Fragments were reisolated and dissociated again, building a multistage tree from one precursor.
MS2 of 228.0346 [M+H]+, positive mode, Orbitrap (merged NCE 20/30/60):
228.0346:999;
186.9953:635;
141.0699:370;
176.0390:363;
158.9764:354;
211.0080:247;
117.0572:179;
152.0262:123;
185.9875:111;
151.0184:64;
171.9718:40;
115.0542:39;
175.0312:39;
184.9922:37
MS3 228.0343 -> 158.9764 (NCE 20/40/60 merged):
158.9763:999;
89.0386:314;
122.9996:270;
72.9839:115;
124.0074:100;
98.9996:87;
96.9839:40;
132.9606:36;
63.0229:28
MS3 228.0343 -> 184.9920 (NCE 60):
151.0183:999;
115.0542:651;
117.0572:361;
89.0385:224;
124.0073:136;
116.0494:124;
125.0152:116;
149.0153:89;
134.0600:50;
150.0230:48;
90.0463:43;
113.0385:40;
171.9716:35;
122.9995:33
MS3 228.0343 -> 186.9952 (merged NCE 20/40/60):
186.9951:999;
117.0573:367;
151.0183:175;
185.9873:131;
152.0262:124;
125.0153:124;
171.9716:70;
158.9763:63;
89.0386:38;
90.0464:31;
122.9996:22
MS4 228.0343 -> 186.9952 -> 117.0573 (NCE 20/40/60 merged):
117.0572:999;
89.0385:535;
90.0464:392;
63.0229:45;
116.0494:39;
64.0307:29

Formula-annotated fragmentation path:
C11H12Cl2N+ -(C4H7N)-> C7H5Cl2+
C11H12Cl2N+ -(C2H5N)-> C9H7Cl2+
C11H12Cl2N+ -(C3H5)-> C8H7Cl2N+
1. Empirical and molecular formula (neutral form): C11H11Cl2N
2. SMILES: Clc1ccc(C23CNCC2C3)cc1Cl
3. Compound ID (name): Amitifadine
